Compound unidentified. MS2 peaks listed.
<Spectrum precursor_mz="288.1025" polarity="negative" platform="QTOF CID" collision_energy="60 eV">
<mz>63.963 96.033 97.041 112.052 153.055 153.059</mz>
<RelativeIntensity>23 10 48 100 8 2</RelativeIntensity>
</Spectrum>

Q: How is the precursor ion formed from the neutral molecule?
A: [M-H]-
Q: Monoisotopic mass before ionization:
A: 289.1096
Q: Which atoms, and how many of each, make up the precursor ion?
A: C11H18N3O4S-
Q: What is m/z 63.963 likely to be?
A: O2S-
Q: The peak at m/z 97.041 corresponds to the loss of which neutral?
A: C7H13NO3S
Q: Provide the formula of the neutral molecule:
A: C11H19N3O4S
Q: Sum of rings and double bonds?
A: 4
Q: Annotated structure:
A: CCCCS(=O)(=O)N(C)CC(=O)Nc1cc(C)on1
